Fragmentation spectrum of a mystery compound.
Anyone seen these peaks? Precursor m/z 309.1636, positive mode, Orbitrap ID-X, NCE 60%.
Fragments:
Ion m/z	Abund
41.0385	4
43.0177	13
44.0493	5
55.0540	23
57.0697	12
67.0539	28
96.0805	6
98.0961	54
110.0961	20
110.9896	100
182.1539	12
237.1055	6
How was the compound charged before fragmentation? [M+H]+. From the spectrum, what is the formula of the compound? C16H24N2O2S. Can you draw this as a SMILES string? O=C(NCC1CCN(C2CCOCC2)CC1)c1cccs1.
